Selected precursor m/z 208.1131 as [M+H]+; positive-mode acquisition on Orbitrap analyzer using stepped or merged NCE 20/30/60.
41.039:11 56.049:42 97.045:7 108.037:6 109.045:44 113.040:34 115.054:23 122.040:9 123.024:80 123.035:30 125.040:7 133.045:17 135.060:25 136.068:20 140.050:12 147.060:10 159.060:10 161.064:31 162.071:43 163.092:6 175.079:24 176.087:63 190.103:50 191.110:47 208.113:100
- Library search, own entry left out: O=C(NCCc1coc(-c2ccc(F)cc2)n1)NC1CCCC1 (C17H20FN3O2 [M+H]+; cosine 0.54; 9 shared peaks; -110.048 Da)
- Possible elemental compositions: C12H14FNO (-0.6 ppm), C15H13N (+4.9 ppm)
- Which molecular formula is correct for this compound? C12H14FNO
- For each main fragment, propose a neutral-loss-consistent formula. 191.110 C12H14FN+; 190.103 C12H13FN+; 176.087 C11H11FN+; 162.071 C10H9FN+; 109.045 C7H6F+
- Diagnostic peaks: 109.045 = fluorobenzyl
- SMILES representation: CCC(=NO)C(C)=Cc1ccc(F)cc1
